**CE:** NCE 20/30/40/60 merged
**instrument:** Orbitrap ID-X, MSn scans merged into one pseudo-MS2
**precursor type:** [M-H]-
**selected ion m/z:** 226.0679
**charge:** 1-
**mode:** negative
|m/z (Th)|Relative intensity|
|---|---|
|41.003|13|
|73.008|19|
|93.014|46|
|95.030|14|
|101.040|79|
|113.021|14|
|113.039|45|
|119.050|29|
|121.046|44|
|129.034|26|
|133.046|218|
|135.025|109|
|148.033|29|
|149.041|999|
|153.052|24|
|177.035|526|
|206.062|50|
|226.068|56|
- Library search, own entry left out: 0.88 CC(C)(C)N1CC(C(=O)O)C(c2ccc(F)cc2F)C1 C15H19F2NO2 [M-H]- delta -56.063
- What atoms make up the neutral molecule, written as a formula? C11H11F2NO2
- Product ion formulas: 177.035 C10H6FO2-, 149.041 C9H6FO-, 133.046 C9H6F-
- Putative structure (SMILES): c1c(F)ccc(C2CNCC2C(=O)O)c1F
- Chemical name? (3S,4R)-4-(2,4-DIFLUOROPHENYL)PYRROLIDINE-3-CARBOXYLIC ACID
